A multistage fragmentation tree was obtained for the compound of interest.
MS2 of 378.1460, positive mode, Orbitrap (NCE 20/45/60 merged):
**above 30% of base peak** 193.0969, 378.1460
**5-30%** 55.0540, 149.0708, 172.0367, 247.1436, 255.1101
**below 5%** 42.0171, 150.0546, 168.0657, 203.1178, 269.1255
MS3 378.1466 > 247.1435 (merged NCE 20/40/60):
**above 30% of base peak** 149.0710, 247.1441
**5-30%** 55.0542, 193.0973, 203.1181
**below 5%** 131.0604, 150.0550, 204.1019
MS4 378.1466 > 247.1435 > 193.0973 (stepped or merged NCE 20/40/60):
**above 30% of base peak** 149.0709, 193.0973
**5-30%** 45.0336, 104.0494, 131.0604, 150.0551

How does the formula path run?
C16H25N3NaO4S+ -(C2H6NNaO2S)-> C14H19N2O2+ -(C4H6)-> C10H13N2O2+
- Identify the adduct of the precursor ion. [M+Na]+
- Write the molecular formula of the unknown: C16H25N3O4S
- Class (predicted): Pyridinecarboxylic acids and derivatives
- Give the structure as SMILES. O=c1c(C(=O)NCCS(=O)(=O)N(C)C)c(C)cc(C)n1CC1CC1
